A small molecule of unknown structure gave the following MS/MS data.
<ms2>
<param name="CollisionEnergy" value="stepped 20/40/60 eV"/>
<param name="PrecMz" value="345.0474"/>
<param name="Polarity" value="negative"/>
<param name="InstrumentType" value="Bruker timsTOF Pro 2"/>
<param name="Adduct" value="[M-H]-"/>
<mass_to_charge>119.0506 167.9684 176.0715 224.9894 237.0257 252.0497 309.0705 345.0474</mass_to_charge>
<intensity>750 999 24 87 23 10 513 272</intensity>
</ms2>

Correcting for [M-H]-, the parent compound comes out at 345.0474 + 1.0073 = 346.0547 Da.
Accurate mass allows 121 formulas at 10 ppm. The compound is C17H15ClN2O2S (+1.2 ppm, 11 rings plus double bonds).
Going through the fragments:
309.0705 C17H13N2O2S-, loss of hydrogen chloride (ClH)
224.9894 C9H6ClN2OS-, loss of C8H8O
167.9684 C7H3ClNS-, loss of C10H11NO2
119.0506 C8H7O-, loss of C9H7ClN2OS
Fragment-to-structure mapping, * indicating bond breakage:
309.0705 *c1c(C(=O)N(C)C(C)c2cccc(O)c2)sc2ncccc12
224.9894 *N(C)C(=O)c1sc2ncccc2c1Cl
167.9684 *c1sc2ncccc2c1Cl
119.0506 *C(C)c1cccc(O)c1
Correct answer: CC(c1cccc(O)c1)N(C)C(=O)c1sc2ncccc2c1Cl with formula C17H15ClN2O2S
